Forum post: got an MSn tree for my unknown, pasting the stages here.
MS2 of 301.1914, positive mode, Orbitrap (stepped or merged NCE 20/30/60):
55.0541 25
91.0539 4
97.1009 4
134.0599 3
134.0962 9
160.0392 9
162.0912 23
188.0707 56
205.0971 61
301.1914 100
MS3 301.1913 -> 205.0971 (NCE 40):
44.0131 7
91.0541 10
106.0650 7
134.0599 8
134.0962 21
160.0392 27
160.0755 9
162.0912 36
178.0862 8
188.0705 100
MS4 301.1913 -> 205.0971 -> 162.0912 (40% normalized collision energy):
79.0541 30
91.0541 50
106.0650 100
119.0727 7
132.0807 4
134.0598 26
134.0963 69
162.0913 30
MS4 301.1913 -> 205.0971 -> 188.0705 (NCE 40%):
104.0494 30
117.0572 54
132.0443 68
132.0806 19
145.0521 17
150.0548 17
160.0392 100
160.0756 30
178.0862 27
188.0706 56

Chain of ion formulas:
C18H25N2O2+ -(C7H12)-> C11H13N2O2+ -(CHNO)-> C10H12NO+
C18H25N2O2+ -(C7H12)-> C11H13N2O2+ -(H3N)-> C11H10NO2+
ADDUCT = [M+H]+
FORMULA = C18H24N2O2
SMILES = C1(NC(=O)c2ccc3c(c2)CC(=O)N3CC)CCCCCC1
NAME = N-CYCLOHEPTYL-1-ETHYL-2-OXO-2,3-DIHYDRO-1H-INDOLE-5-CARBOXAMIDE
